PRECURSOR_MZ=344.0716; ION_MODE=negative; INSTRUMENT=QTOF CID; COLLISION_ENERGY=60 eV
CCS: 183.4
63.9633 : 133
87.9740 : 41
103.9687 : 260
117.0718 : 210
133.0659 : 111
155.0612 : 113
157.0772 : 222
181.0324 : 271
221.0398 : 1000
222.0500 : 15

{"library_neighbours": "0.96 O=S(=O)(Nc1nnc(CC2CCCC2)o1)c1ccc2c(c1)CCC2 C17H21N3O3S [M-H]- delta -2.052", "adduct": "[M-H]-", "candidate_formulas": "C16H13ClFN5O (-1.1 ppm), C16H15N3O4S (+1.6 ppm), C14H17FNO6P (+3.3 ppm), C12H17ClN5O3P (+9.0 ppm); 90 CHNOPSFCl formulas within 10 ppm", "formula": "C16H15N3O4S", "fragments": "181.0324 C9H9O2S-; 117.0718 C9H9-; 63.9633 O2S-", "groups": "sulfonamide, benzene ring, furan", "smiles": "Cc1occc1-c1nnc(NS(=O)(=O)c2ccc3c(c2)CCC3)o1"}
